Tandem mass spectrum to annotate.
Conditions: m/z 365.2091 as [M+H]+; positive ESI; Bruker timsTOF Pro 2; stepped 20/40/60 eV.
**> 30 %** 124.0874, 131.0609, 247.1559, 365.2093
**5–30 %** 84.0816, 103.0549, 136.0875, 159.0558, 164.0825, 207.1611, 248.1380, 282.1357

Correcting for [M+H]+, the parent compound comes out at 365.2091 - 1.0073 = 364.2018 Da.
Formula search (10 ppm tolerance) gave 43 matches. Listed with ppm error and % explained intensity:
C17H25FN6O2 -1.3 ppm, 94%
C20H24N6O +1.8 ppm, 100%
C18H29N4O2P -2.7 ppm, 100%
Parsimony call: C20H24N6O (+1.8 ppm, RDBE 12) beats C18H29N4O2P, which covers the fragments equally but needs more heteroatom kinds.
Candidate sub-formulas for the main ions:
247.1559 C13H19N4O+, loss of C7H6N2
207.1611 C11H19N4+, loss of C9H6N2O
159.0558 C9H7N2O+, loss of C11H18N4
136.0875 C7H10N3+, loss of C13H15N3O
131.0609 C8H7N2+, loss of C12H18N4O
124.0874 C6H10N3+, loss of C14H15N3O
84.0816 C5H10N+, loss of C15H15N5O; tetrahydropyridinium (piperidine type)
Identity: 2-(2H-indazol-2-yl)-1-(2-{5H,6H,7H,8H-[1,2,4]triazolo[4,3-a]pyridin-3-yl}piperidin-1-yl)ethan-1-one, C20H24N6O, structure O=C(Cn1cc2ccccc2n1)N1CCCCC1c1nnc2n1CCCC2.
